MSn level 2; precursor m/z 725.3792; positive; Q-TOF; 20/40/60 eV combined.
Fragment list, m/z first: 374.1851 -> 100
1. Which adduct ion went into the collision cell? [2M+Na]+
2. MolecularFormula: C21H25N3O2
3. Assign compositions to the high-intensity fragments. 374.1851 C21H25N3NaO2+
